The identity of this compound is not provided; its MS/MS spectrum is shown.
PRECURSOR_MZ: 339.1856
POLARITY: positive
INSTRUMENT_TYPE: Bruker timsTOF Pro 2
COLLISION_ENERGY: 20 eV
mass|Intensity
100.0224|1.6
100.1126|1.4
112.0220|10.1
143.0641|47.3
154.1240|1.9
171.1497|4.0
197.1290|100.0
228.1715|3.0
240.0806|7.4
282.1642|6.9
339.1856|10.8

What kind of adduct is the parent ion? [M+H]+
From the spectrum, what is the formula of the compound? C16H26N4O2S
SMILES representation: Cc1ncc(CN(C)C(=O)NCCC(=O)N2CCCCCC2)s1
